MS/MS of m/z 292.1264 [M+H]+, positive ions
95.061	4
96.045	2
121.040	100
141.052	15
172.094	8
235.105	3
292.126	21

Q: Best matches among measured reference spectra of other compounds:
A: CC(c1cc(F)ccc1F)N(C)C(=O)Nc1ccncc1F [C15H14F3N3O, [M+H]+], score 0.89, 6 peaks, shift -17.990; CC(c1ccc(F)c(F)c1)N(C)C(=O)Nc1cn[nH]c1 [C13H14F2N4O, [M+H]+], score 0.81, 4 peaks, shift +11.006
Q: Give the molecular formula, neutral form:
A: C15H15F2N3O
Q: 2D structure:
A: CC(c1ccc(F)c(F)c1)N(C)C(=O)Nc1ccncc1
Q: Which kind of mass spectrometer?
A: Bruker timsTOF Pro 2
Q: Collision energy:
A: 20 eV
Q: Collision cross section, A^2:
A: 167.8
